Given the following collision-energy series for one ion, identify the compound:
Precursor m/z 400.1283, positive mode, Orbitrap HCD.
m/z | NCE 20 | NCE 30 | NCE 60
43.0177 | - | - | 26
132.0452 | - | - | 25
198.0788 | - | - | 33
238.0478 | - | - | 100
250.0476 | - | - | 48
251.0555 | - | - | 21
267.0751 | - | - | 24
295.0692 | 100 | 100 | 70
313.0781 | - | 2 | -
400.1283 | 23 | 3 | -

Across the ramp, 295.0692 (C14H10F3N2O2+) is the base peak at the low end and 238.0478 (C12H7F3NO+) at the high end.
{"adduct": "[M+H]+", "formula": "C18H17F4N3O3", "smiles": "c1cc(Oc2cc(CN)cc(C(F)(F)F)n2)cc(C(=O)N2CC(O)C(F)C2)c1"}
